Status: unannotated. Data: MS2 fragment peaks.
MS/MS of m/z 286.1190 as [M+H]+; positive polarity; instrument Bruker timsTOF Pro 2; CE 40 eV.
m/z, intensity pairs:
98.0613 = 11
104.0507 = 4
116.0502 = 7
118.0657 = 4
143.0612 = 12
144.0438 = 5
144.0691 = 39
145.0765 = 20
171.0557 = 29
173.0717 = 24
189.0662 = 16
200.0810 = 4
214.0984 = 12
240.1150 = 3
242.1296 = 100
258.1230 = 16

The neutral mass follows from [M+H]+ as 286.1190 - 1.0073 = 285.1117 Da.
10 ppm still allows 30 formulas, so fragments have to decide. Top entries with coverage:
C15H15N3O3 +1.3 ppm, 100%
C9H16N7O2P +5.0 ppm, 100%
C8H12FN9O2 +6.8 ppm, 99%
Candidate C15H15N3O3 preferred (+1.3 ppm, RDBE 10); candidates such as C9H16N7O2P achieve the same coverage only with more heteroatom kinds.
Sub-formulas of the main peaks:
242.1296 C14H16N3O+, loss of carbon dioxide (CO2)
173.0717 C10H9N2O+, loss of C5H7NO2
171.0557 C10H7N2O+, loss of C5H9NO2
145.0765 C9H9N2+, loss of C6H7NO3
144.0691 C9H8N2+, loss of C6H8NO3
Suggested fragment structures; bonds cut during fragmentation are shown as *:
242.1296 *C1CCCN1C(=O)c1ccc(-n2ccnc2)cc1
173.0717 *C(=O)c1ccc(-n2ccnc2)cc1
171.0557 *C(=O)c1ccc(-n2ccnc2)cc1
145.0765 *c1ccc(-n2ccnc2)cc1
Final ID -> c1cc(C(=O)N2CCCC2C(=O)O)ccc1-n1ccnc1 | C15H15N3O3
Any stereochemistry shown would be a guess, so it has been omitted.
